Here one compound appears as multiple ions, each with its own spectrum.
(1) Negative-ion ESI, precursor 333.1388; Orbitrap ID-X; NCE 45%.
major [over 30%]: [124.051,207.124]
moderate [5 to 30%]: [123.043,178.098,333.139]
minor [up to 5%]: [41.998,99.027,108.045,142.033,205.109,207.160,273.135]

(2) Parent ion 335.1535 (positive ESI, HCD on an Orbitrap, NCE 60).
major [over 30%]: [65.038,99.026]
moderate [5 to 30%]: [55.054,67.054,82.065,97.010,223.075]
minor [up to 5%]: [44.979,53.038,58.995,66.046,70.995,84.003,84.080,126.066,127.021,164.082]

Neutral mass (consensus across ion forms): 334.1461 from 333.1388 as [M-H]-; 334.1462 from 335.1535 as [M+H]+
Q: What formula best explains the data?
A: C16H22N4O2S
Q: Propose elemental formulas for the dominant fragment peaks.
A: from the [M-H]- precursor, 207.124 C10H15N4O-; 205.109 C10H13N4O-; 178.098 C9H12N3O-; 124.051 C5H6N3O-; 123.043 C5H5N3O-
Q: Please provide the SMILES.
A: O=C(N1CCC(n2nc(C3CC3)[nH]c2=O)CC1)C12CSC(C1)C2
